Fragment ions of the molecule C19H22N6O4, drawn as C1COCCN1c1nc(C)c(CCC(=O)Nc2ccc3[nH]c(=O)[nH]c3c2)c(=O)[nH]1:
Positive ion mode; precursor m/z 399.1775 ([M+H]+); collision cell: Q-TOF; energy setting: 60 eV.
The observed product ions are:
208.109 [100] [C10H14N3O2+]
96.045 [22]
178.098 [9] [C9H12N3O+]
164.083 [8] [C8H10N3O+]
222.125 [6] [C11H16N3O2+]
110.061 [6]
123.056 [3] [C6H7N2O+]
137.072 [2] [C7H9N2O+]
